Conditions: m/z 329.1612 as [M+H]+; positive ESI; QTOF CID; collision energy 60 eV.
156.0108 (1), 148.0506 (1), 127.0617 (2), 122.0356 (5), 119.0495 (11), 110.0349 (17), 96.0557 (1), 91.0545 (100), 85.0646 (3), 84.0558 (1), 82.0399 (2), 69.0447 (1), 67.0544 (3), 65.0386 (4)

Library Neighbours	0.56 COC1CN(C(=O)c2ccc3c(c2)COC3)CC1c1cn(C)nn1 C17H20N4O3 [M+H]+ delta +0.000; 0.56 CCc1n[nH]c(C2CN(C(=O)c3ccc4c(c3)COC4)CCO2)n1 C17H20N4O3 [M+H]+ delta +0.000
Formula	C17H20N4O3
Precursor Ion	C17H21N4O3+
Diagnostic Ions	91.0545 = benzyl/tropylium
Groups	urea; benzene ring; pyrazole
Smiles	O=C(Nc1cnn(CC2CCCO2)c1)NC1COc2ccccc21
